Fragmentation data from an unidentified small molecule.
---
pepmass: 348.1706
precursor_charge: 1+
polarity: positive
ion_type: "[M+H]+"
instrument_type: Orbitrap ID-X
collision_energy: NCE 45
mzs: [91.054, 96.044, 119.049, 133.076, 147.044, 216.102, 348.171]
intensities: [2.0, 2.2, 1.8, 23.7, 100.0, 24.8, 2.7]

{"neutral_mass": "347.1634", "precursor_ion": "C21H22N3O2+", "fragments": "216.102 C13H14NO2+, 147.044 C9H7O2+, 133.076 C8H9N2+", "formula": "C21H21N3O2", "rdbe": "13", "groups": "amide; ketone; benzene ring; pyrrolidine; imidazole", "smiles": "c1(C(=O)N2CCC(n3c(C)nc4ccccc43)C2)ccc(C(C)=O)cc1"}
